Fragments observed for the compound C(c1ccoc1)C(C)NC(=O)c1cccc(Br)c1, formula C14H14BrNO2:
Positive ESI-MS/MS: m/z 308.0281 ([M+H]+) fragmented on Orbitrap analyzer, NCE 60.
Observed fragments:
43.017  3;
44.013  6 CH2NO+;
53.038  6 C4H5+;
79.053  33 C6H7+;
81.033  9 C5H5O+;
81.069  100 C6H9+;
94.040  2 C6H6O+;
109.064  29 C7H9O+;
172.958  9;
182.942  40 C7H4BrO+;
199.969  2 C7H7BrNO+
